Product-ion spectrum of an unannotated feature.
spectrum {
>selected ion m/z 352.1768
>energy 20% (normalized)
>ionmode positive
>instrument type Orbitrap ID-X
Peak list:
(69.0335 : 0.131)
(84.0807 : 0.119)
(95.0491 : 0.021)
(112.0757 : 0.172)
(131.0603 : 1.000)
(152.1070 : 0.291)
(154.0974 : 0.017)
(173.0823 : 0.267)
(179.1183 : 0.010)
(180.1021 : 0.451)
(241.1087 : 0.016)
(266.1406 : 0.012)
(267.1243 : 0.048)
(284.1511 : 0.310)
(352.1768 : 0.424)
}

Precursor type [M+H]+; M(neutral) = 352.1768 - 1.0073 = 351.1695 Da.
Entry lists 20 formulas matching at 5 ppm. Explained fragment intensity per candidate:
C19H21N5O2 0.0 ppm, 100%
C10H23FN9O2P -0.3 ppm, 65%
C14H22ClN9 +2.4 ppm, 62%
C16H22FN5O3 -3.3 ppm, 87%
C17H26N3O3P -4.7 ppm, 89%
With C19H21N5O2, the peak at m/z 173.0823 becomes C9H9N4+; with C17H26N3O3P it stays unassigned.
Fragments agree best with C19H21N5O2, which has 12 rings plus double bonds and a 0.0 ppm error.
Annotated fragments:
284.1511 C15H18N5O+, loss of C4H4O
267.1243 C15H15N4O+, loss of C4H7NO
173.0823 C9H9N4+, loss of C10H13NO2
152.1070 C9H14NO+, loss of C10H8N4O
131.0603 C8H7N2+, loss of C11H15N3O2
112.0757 C6H10NO+, loss of C13H12N4O
84.0807 C5H10N+, loss of C14H12N4O2; tetrahydropyridinium (piperidine type)
69.0335 C4H5O+, loss of C15H17N5O
These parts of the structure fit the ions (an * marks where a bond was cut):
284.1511 *N1CCCC(c2nc(Cc3ccc4[nH]ncc4c3)no2)C1
267.1243 *CCCC(C*)c1nc(Cc2ccc3[nH]ncc3c2)no1
152.1070 *C1CCCN(C(=O)C2CC2)C1
131.0603 *Cc1ccc2[nH]ncc2c1
Confirmed: O=C(C1CC1)N1CCCC(c2nc(Cc3ccc4[nH]ncc4c3)no2)C1 (C19H21N5O2).
The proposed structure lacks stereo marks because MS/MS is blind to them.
